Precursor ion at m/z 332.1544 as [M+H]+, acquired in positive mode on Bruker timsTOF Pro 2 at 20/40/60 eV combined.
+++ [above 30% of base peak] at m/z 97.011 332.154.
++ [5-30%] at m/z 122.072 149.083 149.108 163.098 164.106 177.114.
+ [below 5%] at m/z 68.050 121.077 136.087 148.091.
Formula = C16H21N5OS
Smiles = CN(Cc1ccsc1)C(=O)CN1CCn2c(nnc2C2CC2)C1
